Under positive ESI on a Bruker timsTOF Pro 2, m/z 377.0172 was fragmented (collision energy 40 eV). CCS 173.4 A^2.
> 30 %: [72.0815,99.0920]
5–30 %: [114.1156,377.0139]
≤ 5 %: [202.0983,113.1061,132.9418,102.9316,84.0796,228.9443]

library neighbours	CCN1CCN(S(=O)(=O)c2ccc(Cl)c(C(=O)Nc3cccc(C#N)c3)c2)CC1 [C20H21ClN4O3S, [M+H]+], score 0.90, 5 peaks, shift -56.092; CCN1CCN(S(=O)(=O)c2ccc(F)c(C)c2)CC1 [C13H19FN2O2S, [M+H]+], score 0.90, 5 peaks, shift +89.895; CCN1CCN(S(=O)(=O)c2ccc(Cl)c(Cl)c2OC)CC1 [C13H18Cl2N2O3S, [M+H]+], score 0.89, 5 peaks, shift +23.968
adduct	[M+H]+
formula	C13H17BrN2O4S
fragments	114.1156 C6H14N2+; 99.0920 C5H11N2+; 72.0815 C4H10N+
groups	carboxylic acid, tertiary amine, sulfonamide, benzene ring, piperazine, aryl bromide
smiles	Brc1cc(C(=O)O)ccc1S(=O)(=O)N1CCN(CC)CC1
